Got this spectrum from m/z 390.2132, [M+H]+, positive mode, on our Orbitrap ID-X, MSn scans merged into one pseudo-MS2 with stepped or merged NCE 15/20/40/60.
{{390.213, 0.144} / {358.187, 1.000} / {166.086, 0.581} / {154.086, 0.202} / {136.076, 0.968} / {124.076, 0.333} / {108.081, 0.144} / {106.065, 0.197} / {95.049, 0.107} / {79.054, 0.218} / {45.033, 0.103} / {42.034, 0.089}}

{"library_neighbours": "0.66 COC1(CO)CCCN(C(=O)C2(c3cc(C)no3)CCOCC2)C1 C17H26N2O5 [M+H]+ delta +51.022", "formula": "C19H27N5O4", "smiles": "COCc1cnc(OC)c(CNC2CCN(c3cc(=O)n(C)c(=O)n3C)C2)c1"}
